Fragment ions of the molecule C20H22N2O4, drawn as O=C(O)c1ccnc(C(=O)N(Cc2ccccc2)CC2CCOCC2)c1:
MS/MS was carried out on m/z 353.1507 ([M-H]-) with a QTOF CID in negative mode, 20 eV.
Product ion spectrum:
High, > 30 %: 309.1624 [C19H21N2O2-]; 353.1523 [C20H21N2O4-]
Mid, 5–30 %: 168.0814 [C12H10N-]; 230.1198 [C14H16NO2-]
Low, ≤ 5 %: 211.0870 [C13H11N2O-]; 218.1061 [C12H14N2O2-]
CCS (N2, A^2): 192.3
